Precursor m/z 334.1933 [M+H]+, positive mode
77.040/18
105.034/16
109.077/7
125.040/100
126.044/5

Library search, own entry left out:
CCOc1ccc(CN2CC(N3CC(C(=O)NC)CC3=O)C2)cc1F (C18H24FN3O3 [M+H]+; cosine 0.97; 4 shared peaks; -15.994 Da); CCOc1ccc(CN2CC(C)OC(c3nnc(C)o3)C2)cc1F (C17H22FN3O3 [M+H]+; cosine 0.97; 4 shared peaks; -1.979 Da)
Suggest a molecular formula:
C18H24FN3O2
Assign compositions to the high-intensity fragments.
125.040 C7H6FO+
Any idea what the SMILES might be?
CCOc1ccc(CNC2CCOC2c2cnn(C)c2C)cc1F
Instrument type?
Bruker timsTOF Pro 2
CE:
60 eV
Collision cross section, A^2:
186.2
